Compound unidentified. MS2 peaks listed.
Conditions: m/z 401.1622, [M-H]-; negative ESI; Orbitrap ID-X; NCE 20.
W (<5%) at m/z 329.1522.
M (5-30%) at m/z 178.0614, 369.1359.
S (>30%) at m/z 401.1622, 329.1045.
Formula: C20H23FN4O4
Smiles: COCCCn1c(C(=O)Nc2ccc(C)c(F)c2)cc2c(=O)n(C)c(=O)n(C)c21
